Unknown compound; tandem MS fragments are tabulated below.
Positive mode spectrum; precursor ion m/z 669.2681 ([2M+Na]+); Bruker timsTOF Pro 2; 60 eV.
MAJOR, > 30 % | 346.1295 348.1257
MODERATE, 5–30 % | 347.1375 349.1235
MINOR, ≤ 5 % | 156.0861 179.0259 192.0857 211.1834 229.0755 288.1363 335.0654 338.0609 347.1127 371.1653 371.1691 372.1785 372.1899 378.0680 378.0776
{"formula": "C16H22ClN3O2", "smiles": "CCc1ccc(NCC(=O)NCC(=O)N2CCCC2)cc1Cl"}
